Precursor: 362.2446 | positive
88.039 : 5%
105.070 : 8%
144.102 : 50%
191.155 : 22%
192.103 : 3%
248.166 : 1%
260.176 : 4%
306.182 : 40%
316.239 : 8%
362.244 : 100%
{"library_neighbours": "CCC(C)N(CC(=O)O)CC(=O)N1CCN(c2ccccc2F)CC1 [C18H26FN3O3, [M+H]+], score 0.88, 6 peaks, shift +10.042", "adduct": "[M+H]+", "formula": "C20H31N3O3", "precursor_ion": "C20H32N3O3+", "neutral_losses": "CH2O2 (formic acid (or H2O + CO)) to 316.239", "smiles": "CCC(C)N(CC(=O)O)CC(=O)N1CCN(Cc2ccccc2C)CC1", "instrument": "Bruker timsTOF Pro 2", "collision_energy": "20 eV", "ccs": "194.8"}
